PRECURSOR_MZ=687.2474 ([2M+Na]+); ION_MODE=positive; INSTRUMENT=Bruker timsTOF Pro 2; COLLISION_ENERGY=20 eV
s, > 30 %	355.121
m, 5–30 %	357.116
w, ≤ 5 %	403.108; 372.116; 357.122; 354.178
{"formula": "C16H20N4O2S"}
